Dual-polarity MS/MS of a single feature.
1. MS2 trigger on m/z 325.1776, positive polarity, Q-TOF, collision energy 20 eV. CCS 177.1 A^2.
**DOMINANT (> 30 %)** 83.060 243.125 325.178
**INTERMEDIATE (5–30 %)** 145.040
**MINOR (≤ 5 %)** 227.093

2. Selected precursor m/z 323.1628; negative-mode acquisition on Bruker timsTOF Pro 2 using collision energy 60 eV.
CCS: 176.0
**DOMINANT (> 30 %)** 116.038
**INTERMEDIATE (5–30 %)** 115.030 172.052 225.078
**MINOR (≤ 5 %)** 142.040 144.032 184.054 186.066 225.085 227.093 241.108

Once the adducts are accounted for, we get 324.1703 from 325.1776 as [M+H]+, 324.1701 from 323.1628 as [M-H]-.
Composition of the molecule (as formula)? C17H20N6O. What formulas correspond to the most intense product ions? from the [M-H]- precursor, 225.078 C12H9N4O-; 172.052 C9H6N3O-; 116.038 C7H4N2-; 115.030 C7H3N2-. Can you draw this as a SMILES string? CN1CCN(C(=O)c2ccc3[nH]cnc3c2)CC1c1nccn1C.
